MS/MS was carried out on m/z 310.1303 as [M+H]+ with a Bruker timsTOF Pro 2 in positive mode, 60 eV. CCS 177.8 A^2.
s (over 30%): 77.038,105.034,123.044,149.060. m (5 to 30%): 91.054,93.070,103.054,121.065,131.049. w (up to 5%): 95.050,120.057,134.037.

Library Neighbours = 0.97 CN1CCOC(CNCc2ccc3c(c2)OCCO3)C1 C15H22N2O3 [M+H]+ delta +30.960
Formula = C16H15N5O2
Fragments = 149.060 C9H9O2+; 123.044 C7H7O2+; 77.038 C6H5+
Diagnostic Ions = 91.054 = benzyl/tropylium, 77.038 = phenyl
Smiles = c1cnn(-c2cncc(NCc3ccc4c(c3)OCCO4)n2)c1
